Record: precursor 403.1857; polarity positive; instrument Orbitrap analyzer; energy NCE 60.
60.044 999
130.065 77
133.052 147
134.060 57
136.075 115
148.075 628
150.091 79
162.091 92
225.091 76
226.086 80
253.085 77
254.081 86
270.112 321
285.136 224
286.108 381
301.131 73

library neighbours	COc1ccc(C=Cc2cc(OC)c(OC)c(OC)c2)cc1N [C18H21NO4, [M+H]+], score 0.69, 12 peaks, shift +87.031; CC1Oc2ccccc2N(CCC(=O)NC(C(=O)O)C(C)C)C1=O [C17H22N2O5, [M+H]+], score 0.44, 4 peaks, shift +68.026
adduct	[M+H]+
formula	C21H26N2O6
fragments	270.112 C16H16NO3+; 148.075 C9H10NO+; 60.044 C2H6NO+
class	Phenylpropanoids and polyketides / Stilbenes
smiles	COc1ccc(C=Cc2cc(OC)c(OC)c(OC)c2)cc1NC(=O)C(N)CO
name	Ombrabulin
